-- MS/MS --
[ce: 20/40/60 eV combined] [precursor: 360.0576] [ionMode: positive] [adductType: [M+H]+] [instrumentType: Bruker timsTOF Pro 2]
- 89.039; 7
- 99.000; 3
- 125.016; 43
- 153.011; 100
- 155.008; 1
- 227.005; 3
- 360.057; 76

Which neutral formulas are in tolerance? C17H14ClN3O2S (+2.2 ppm), C15H5N9O3 (-3.4 ppm), C10H11ClFN9OS (+6.5 ppm); 130 CHNOPSFCl formulas within 10 ppm. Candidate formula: C17H14ClN3O2S. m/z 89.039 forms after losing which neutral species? C10H10ClN3O2S. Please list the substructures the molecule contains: amide, methoxy, benzene ring, aryl chloride. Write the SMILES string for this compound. COc1cccc(-c2nsc(NC(=O)c3cccc(C)c3Cl)n2)c1.
